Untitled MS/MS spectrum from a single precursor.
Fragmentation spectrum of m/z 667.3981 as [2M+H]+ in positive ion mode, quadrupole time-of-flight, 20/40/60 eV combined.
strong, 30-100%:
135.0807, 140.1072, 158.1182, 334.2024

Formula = C19H27NO4
Smiles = COc1ccccc1C(C)CC(=O)N1CCCCC1CCC(=O)O
